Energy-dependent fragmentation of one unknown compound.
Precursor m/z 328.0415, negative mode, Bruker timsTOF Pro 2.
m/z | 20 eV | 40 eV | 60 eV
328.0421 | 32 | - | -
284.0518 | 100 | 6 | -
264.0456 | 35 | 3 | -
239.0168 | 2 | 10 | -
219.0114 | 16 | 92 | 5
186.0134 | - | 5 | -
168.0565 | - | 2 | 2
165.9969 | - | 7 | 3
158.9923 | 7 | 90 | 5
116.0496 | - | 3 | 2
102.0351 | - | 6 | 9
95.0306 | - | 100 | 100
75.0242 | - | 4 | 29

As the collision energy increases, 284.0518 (C11H11FN3O3S-) gives way to 95.0306 (C6H4F-) as the dominant ion.
1. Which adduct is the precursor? [M-H]-
2. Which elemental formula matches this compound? C12H12FN3O5S
3. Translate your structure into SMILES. O=C(O)c1ccc(S(=O)(=O)Nc2cnn(CCO)c2)c(F)c1
4. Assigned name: 3-fluoro-4-{[1-(2-hydroxyethyl)-1H-pyrazol-4-yl]sulfamoyl}benzoic acid
